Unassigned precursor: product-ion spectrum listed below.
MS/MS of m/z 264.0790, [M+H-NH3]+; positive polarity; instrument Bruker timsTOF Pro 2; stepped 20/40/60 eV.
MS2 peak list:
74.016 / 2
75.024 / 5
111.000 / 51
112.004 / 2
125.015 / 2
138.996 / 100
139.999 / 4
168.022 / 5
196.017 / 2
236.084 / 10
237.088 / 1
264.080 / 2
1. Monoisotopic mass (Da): 280.0979
2. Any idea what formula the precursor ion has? C14H15ClNO2+
3. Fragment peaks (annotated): 236.084 C13H15ClNO+; 138.996 C7H4ClO+; 111.000 C6H4Cl+
4. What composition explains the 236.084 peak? C13H15ClNO+
5. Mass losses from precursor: CO (carbon monoxide) to 236.084
6. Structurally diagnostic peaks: 125.015 = chlorobenzyl
7. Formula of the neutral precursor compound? C14H17ClN2O2
8. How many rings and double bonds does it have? 7
9. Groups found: amide; benzene ring; aryl chloride
10. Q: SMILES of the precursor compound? NC(=O)CN(C(=O)c1cccc(Cl)c1)C1CCCC1
